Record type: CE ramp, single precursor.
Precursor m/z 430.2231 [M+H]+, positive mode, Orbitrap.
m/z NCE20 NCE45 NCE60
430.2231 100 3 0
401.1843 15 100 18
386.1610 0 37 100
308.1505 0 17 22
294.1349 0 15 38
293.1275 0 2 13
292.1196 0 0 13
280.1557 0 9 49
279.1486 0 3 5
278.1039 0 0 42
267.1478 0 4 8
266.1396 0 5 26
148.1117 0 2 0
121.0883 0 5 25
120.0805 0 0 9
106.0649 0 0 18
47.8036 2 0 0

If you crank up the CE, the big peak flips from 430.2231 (C25H28N5O2+) to 386.1610 (C22H20N5O2+).
Assign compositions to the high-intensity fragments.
401.1843 C23H23N5O2+; 386.1610 C22H20N5O2+; 308.1505 C17H18N5O+; 294.1349 C16H16N5O+; 292.1196 C16H14N5O+; 280.1557 C16H18N5+; 266.1396 C15H16N5+; 121.0883 C8H11N+
Formula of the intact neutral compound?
C25H27N5O2
Structural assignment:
CCN(CC)c1ccc(-n2nc3cc(C)c(NC(=O)COc4ccccc4)cc3n2)cc1
Any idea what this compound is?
N-{2-[4-(diethylamino)phenyl]-6-methyl-2H-benzotriazol-5-yl}-2-phenoxyacetamide
